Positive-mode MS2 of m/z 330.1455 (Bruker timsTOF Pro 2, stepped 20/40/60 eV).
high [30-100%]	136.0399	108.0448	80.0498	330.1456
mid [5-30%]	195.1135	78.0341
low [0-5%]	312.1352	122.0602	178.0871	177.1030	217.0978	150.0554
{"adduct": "[M+H]+", "neutral_mass": "329.1376", "formula": "C17H19N3O4", "groups": "amide; methoxy; pyridine", "smiles": "c1cccc(=O)n1CC(=O)NC1CCOC1c1ccc(OC)nc1", "name": "N-[(2R,3S)-2-(6-methoxypyridin-3-yl)oxolan-3-yl]-2-(2-oxo-1,2-dihydropyridin-1-yl)acetamide"}
